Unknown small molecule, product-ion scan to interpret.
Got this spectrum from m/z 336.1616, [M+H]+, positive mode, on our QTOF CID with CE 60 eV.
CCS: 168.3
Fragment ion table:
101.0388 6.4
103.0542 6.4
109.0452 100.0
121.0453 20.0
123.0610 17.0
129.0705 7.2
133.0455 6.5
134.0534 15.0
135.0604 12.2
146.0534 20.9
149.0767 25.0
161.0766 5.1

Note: [M+H]+ assumed; M = 336.1616 - 1.0073 = 335.1543 Da.
Formula: C18H22FNO4, +3.1 ppm, RDBE 8 (one of 39 candidates at 10 ppm).
Fragments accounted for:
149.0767 C10H10F+, loss of C8H13NO4
146.0534 C10H7F+, loss of C8H16NO4
135.0604 C9H8F+, loss of C9H15NO4
134.0534 C9H7F+, loss of C9H16NO4
123.0610 C8H8F+, loss of C10H15NO4
121.0453 C8H6F+, loss of C10H17NO4
109.0452 C7H6F+, loss of C11H17NO4; fluorobenzyl
Assigned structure C1CCN(C(=O)C2(c3cccc(F)c3)CCOCC2)CC1C(=O)O; molecular formula C18H22FNO4.
